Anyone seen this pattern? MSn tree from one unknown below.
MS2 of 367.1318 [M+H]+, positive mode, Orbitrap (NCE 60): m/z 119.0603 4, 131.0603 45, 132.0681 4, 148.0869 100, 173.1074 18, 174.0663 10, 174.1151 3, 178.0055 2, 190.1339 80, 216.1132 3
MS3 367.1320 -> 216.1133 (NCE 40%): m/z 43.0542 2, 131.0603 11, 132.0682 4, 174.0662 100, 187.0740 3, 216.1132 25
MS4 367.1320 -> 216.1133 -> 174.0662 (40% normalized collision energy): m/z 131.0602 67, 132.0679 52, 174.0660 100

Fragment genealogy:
C20H20ClN4O+ -(C8H6ClN)-> C12H14N3O+ -(C3H6)-> C9H8N3O+
{"formula": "C20H19ClN4O", "name": "5-CHLORO-N-[(1-PROPYL-1H-1,3-BENZODIAZOL-5-YL)METHYL]-1H-INDOLE-2-CARBOXAMIDE", "smiles": "CCCn1cnc2cc(CNC(=O)c3cc4cc(Cl)ccc4[nH]3)ccc21"}
